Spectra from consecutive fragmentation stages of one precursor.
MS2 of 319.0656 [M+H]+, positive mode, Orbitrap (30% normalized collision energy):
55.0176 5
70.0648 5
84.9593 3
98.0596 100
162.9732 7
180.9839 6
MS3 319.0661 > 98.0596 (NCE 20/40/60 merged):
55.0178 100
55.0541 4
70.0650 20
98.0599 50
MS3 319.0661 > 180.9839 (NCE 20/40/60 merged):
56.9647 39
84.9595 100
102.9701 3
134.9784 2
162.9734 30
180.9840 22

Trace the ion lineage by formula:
C13H14ClF2N2O3+ -(C8H6ClF2NO2)-> C5H8NO+
Determine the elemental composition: C13H13ClF2N2O3. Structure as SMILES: O=C1CCCC(C(=O)Nc2ccc(Cl)cc2OC(F)F)N1.
